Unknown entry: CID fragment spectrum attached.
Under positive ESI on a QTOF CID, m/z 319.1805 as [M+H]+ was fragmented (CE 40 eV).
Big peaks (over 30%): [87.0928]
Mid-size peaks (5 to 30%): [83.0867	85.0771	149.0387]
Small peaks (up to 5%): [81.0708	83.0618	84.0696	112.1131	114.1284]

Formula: C13H26N4O3S
Smiles: CNC(=O)N1CCN(S(=O)(=O)N(C)C2CCCCC2)CC1
Name: 4-[cyclohexyl(methyl)sulfamoyl]-N-methylpiperazine-1-carboxamide
